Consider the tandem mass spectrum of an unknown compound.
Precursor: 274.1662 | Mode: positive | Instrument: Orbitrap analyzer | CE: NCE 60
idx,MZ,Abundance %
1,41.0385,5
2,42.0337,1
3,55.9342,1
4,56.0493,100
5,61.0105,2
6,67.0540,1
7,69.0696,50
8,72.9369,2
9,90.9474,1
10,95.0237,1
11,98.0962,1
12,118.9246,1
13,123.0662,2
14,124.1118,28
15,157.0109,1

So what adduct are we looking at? [M+H]+
Interpreted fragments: 124.1118 C8H14N+, 69.0696 C5H9+, 56.0493 C3H6N+, 41.0385 C3H5+
m/z 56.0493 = C3H6N+
Anyone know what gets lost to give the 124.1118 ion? C6H6N4O
Molecular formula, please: C14H19N5O
From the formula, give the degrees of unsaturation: 8
Inferred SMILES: C1(N2CCC2c2nc(-c3ccn(C)n3)no2)CCCC1
